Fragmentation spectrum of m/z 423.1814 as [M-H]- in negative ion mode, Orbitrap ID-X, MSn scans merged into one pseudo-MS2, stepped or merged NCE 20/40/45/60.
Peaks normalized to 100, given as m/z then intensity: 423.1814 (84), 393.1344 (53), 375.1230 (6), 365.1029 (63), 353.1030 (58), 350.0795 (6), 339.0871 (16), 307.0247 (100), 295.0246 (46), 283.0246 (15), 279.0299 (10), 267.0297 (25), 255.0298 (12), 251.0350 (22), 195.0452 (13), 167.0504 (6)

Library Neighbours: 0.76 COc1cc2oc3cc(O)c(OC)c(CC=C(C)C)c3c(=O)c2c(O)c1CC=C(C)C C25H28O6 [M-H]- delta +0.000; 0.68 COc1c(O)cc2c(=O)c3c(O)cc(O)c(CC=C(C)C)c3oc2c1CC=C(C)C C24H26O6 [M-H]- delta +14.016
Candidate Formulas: C21H24F4N4O (+0.1 ppm), C25H28O6 (+0.2 ppm), C18H34ClN2O5P (-1.7 ppm), C20H28F4O5 (+3.3 ppm); 71 CHNOPSFCl formulas within 5 ppm
Formula: C25H28O6
Precursor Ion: C25H27O6-
Fragments: 393.1344 C23H21O6-, 353.1030 C20H17O6-, 339.0871 C19H15O6-, 267.0297 C15H7O5-, 251.0350 C15H7O4-
Np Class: Shikimates and Phenylpropanoids / Xanthones / Plant xanthones
Groups: phenol, methoxy, benzene ring, prenyl
Smiles: COc1cc2oc3cc(O)c(CC=C(C)C)c(O)c3c(=O)c2c(CC=C(C)C)c1OC
Name: Cowaxanthone B
Main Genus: Garcinia
